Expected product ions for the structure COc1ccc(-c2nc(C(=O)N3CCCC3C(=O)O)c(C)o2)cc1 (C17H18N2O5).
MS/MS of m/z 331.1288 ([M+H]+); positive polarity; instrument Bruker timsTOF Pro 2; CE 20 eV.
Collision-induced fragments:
M/Z: 216.0664,285.1242,331.1297,234.0768,70.0653,188.0715,190.0860
int: 999,535,514,192,62,22,20
annotation: C12H10NO3+,C16H17N2O3+,C17H19N2O5+,-,C4H8N+,C11H10NO2+,C11H12NO2+
